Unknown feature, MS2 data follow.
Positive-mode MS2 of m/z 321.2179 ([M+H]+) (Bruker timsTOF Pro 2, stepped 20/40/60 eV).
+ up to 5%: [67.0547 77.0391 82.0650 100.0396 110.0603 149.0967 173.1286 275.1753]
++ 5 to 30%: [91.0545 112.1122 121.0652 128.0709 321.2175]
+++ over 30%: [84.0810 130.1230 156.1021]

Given [M+H]+, one obtains M = 321.2179 - 1.0073 = 320.2106 Da.
A 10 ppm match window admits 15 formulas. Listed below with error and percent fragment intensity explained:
C15H29FN2O4 -1.6 ppm, 88%
C18H28N2O3 +2.0 ppm, 100%
C12H29N6O2P +5.2 ppm, 89%
C11H25FN8O2 +6.8 ppm, 89%
Most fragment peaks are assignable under C18H28N2O3, so it is kept (+2.0 ppm, RDBE 6).
My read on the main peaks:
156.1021 C8H14NO2+, loss of C10H15NO
130.1230 C7H16NO+, loss of C11H13NO2
128.0709 C6H10NO2+, loss of C12H19NO
121.0652 C8H9O+, loss of C10H20N2O2
84.0810 C5H10N+, loss of C13H19NO3; tetrahydropyridinium (piperidine type)
Matched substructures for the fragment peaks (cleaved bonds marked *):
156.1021 *C(=O)N1CCC(OCC)CC1
130.1230 *N1CCC(OCC)CC1
128.0709 *OC1CCN(C(*)=O)CC1
121.0652 *Cc1cccc(OC)c1
Our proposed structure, CCOC1CCN(C(=O)NC(C)Cc2cccc(OC)c2)CC1, matches the formula C18H28N2O3.
